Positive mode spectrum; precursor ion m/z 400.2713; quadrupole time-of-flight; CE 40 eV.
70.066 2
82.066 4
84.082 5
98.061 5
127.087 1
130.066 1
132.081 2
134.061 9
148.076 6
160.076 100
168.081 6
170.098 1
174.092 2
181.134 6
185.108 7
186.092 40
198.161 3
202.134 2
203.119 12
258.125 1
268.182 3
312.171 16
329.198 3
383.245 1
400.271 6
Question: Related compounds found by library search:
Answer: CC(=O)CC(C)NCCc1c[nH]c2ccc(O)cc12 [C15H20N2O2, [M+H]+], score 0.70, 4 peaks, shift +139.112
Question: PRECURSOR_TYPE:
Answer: [M+H]+
Question: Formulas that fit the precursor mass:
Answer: C17H36F3N5S (-0.8 ppm), C19H34FN5O3 (-1.4 ppm), C22H33N5O2 (+1.5 ppm), C22H41NOS2 (+2.7 ppm), C19H37ClF3N3 (+3.0 ppm); 31 CHNOPSFCl formulas within 10 ppm
Question: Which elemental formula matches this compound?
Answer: C22H33N5O2
Question: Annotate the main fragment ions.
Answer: 312.171 C18H22N3O2+; 186.092 C12H12NO+; 160.076 C10H10NO+
Question: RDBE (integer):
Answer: 9
Question: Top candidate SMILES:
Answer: C1CCCN1C(=O)N1CCCC(NC(=O)c2ccccc2N2CCC(N)CC2)C1
Question: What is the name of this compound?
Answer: 2-(4-aminopiperidin-1-yl)-N-[1-(pyrrolidine-1-carbonyl)piperidin-3-yl]benzamide
